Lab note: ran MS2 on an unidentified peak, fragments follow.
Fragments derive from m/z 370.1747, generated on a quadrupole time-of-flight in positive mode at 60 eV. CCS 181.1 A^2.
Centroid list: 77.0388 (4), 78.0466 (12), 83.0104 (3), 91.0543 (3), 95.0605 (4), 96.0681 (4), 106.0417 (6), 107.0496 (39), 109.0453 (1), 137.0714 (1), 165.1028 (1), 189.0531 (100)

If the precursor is [M+H]+, then M = 370.1747 - 1.0073 = 369.1674 Da.
Candidates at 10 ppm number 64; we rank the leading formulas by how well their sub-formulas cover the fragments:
C13H20FN9O3 +0.3 ppm, 100%
C15H23F4N3O3 -0.4 ppm, 100%
C11H22F3N9S +0.9 ppm, 100%
C18H22F3N3O2 +2.7 ppm, 100%
C10H21F2N9O4 -2.8 ppm, 100%
Candidates C18H22F3N3O2 and C13H20FN9O3 share identical fragment coverage; final call C18H22F3N3O2 (+2.7 ppm, RDBE 8).
Major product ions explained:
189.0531 C9H8F3O+, loss of C9H15N3O
107.0496 C7H7O+, loss of C11H16F3N3O; hydroxybenzyl
96.0681 C5H8N2+, loss of C13H15F3NO2
95.0605 C5H7N2+, loss of C13H16F3NO2
77.0388 C6H5+, loss of C12H18F3N3O2; phenyl
Candidate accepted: Cn1ccnc1C1OCCCC1NCc1ccc(OCC(F)(F)F)cc1, C18H22F3N3O2.
Heads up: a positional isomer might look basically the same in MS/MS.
